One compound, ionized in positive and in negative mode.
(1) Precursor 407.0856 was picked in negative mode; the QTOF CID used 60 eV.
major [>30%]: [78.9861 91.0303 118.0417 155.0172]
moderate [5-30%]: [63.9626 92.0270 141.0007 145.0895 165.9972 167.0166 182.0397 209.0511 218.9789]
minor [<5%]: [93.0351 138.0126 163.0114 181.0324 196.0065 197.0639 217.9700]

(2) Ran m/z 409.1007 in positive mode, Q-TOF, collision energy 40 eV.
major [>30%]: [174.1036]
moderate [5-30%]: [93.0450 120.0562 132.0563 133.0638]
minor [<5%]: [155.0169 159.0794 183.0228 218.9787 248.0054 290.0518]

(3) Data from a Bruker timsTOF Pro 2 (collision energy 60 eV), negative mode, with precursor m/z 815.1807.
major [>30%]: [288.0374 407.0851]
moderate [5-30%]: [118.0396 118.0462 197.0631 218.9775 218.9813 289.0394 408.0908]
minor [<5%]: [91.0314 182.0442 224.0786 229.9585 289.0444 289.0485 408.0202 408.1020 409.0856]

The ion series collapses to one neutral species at 408.0929 from 407.0856 as [M-H]-; 408.0934 from 409.1007 as [M+H]+; 408.0940 from 815.1807 as [2M-H]-.
{"formula": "C17H20N4O4S2", "fragments": "from the [2M-H]- precursor, 407.0851 C17H19N4O4S2-, 118.0396 C6H4N3-", "smiles": "CCCC(NS(=O)(=O)c1cccc(S(C)(=O)=O)c1)c1nnc2ccccn12"}
